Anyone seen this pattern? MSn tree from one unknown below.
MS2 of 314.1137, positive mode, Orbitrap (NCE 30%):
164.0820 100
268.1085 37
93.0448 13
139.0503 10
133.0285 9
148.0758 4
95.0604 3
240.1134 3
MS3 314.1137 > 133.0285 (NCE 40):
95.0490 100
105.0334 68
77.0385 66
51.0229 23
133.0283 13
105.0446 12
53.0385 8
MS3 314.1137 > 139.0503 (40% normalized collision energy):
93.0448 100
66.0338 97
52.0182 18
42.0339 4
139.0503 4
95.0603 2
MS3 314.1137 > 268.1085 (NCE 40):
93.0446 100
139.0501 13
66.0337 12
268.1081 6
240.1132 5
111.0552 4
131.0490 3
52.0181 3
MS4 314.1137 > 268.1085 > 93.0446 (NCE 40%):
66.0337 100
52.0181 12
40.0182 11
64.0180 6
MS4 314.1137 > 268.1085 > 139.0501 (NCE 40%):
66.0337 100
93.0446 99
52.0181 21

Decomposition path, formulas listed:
C16H16N3O4+ -(C8H11N3O2)-> C8H5O2+
C16H16N3O4+ -(CH2O2)-> C15H14N3O2+ -(C10H9NO2)-> C5H5N2+
PRECURSOR_TYPE: [M+H]+
Chemical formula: C16H15N3O4
Identify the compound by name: 4-(6-methylpyrimidine-4-carbonyl)-2,3,4,5-tetrahydro-1,4-benzoxazepine-5-carboxylic acid
Report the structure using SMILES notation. Cc1cc(C(=O)N2CCOc3ccccc3C2C(=O)O)ncn1
